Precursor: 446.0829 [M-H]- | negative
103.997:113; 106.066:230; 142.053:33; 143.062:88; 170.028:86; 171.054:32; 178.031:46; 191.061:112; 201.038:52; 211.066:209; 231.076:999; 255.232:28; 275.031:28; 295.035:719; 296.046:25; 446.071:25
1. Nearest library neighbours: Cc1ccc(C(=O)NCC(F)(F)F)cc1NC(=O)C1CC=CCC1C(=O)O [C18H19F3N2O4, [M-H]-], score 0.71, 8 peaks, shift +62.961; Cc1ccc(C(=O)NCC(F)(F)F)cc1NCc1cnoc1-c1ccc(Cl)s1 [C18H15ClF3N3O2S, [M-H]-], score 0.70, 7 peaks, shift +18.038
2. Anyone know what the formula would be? C18H20F3N3O3S2
3. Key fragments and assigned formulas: 170.028 C7H8NO2S-, 106.066 C7H8N-
4. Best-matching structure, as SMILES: Cc1nc2c(s1)C(N(C)S(=O)(=O)c1ccc(C(=O)NCC(F)(F)F)cc1)CCC2
5. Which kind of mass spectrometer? Bruker timsTOF Pro 2
6. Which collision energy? 40 eV
7. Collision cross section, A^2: 204.6
